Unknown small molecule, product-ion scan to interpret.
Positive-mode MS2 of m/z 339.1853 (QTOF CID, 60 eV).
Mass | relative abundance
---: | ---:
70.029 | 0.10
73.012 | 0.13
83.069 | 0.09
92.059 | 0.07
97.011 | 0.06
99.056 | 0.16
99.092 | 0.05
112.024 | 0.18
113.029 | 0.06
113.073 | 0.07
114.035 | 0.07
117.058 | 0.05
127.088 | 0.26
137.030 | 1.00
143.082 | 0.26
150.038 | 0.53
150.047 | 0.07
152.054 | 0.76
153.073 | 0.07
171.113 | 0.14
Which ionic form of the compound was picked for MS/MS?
[M+H]+
What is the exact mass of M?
338.1776
The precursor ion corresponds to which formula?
C16H27N4O2S+
Major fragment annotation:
152.054 C8H10NS+; 150.038 C8H8NS+; 137.030 C7H7NS+
What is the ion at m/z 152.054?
C8H10NS+
The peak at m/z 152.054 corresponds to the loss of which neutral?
C8H17N3O2
Formula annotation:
C16H26N4O2S
Rings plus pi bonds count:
6
Identify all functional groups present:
tertiary amine, urea, thiazole
Structure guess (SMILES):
Cc1cnc(C(NC(=O)NCCN2CCCOCC2)C2CC2)s1
